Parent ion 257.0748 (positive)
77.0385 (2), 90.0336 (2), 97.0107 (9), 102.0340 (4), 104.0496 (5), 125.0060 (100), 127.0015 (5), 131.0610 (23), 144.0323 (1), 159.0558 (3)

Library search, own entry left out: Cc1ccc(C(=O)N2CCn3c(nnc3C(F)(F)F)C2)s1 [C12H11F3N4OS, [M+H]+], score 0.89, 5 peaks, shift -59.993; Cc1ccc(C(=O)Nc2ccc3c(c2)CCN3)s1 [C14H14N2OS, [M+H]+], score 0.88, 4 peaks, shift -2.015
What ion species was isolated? [M+H]+
Calc. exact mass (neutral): 256.0670
Write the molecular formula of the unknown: C14H12N2OS
Which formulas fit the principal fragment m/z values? 131.0610 C8H7N2+, 125.0060 C6H5OS+, 104.0496 C7H6N+, 102.0340 C7H4N+, 97.0107 C5H5S+
Annotation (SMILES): Cc1ccc(C(=O)N(C)c2cccc(C#N)c2)s1
Instrument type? Bruker timsTOF Pro 2
Which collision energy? 40 eV
CCS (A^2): 157.7
